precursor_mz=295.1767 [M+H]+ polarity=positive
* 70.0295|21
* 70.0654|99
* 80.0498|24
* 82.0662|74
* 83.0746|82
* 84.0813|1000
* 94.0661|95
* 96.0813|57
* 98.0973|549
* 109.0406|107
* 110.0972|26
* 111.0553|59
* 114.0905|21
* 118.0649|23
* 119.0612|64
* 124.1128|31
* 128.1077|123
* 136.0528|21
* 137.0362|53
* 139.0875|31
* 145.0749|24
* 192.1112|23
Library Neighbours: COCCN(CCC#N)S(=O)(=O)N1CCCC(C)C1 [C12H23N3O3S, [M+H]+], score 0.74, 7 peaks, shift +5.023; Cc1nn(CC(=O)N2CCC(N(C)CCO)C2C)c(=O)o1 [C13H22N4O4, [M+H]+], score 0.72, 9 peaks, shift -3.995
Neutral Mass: 294.1692
Candidate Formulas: C14H22N4O3 (+0.8 ppm), C14H30O2S2 (+2.4 ppm), C11H23FN4O4 (-3.1 ppm), C8H23N8O2P (+4.3 ppm), C12H27N2O4P (-4.8 ppm); 15 CHNOPSFCl formulas within 10 ppm
Formula: C14H22N4O3
Fragments: 128.1077 C7H14NO+; 109.0406 C5H5N2O+; 98.0973 C6H12N+; 84.0813 C5H10N+; 70.0654 C4H8N+
Smiles: COc1cc(C(=O)NCC2CCCN2CCCO)ncn1
Name: N-{[1-(3-hydroxypropyl)pyrrolidin-2-yl]methyl}-6-methoxypyrimidine-4-carboxamide
Instrument: Bruker timsTOF Pro 2
Collision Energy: 60 eV
Ccs: 169.6
